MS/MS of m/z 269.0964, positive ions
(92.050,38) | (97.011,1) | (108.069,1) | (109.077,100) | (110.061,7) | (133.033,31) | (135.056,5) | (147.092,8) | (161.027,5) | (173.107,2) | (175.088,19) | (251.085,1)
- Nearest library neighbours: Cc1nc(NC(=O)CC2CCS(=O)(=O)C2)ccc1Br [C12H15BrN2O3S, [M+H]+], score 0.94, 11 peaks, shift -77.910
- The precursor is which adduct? [M+H]+
- Neutral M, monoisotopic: 268.0882
- Anyone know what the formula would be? C12H16N2O3S
- SMILES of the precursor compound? O=S1(=O)CCC(CC(=O)Nc2ccc(C)cn2)C1
- Which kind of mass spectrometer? Bruker timsTOF Pro 2
- Which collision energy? 40 eV
- CCS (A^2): 158.1
